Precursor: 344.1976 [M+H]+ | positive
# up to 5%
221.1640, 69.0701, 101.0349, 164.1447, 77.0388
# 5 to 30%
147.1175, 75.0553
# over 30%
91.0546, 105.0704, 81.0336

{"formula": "C19H25N3O3", "rdbe": "9", "smiles": "CC(NC(=O)CNC(=O)NCc1ccco1)C(C)(C)c1ccccc1", "instrument": "Bruker timsTOF Pro 2", "collision_energy": "40 eV", "ccs": "185.0"}
